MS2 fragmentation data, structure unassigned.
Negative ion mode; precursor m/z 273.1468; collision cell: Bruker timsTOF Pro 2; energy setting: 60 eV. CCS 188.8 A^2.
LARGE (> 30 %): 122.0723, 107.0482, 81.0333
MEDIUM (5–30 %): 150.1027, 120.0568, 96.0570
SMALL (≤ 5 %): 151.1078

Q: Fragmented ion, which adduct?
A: [M-H]-
Q: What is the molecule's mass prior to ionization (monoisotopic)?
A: 274.1542
Q: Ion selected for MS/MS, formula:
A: C13H17N6O-
Q: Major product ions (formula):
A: 150.1027 C8H12N3-, 122.0723 C6H8N3-, 120.0568 C6H6N3-, 96.0570 C4H6N3-
Q: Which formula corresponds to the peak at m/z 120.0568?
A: C6H6N3-
Q: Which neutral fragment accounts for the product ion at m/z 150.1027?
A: C5H5N3O
Q: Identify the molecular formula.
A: C13H18N6O
Q: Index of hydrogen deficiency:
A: 8
Q: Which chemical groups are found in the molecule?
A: urea; pyrazole
Q: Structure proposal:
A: Cn1ccc(NC(=O)Nc2cc(C3CCC3)nn2C)n1
Q: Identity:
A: 1-(3-cyclobutyl-1-methyl-1H-pyrazol-5-yl)-3-(1-methyl-1H-pyrazol-3-yl)urea
